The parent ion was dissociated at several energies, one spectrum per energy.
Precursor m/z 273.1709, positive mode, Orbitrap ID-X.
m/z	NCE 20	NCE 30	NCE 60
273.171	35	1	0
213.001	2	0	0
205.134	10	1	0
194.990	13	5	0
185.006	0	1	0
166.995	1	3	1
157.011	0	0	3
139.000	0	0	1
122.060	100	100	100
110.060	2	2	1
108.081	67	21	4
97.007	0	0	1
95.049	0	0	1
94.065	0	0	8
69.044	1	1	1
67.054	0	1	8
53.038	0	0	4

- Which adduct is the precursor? [M+H]+
- Fragment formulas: 205.134 C12H17N2O+, 122.060 C7H8NO+, 108.081 C7H10N+
- Neutral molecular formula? C15H20N4O
- Predicted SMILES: Cc1ccc(C(=O)N2CCC(n3ccnc3)CC2)n1C
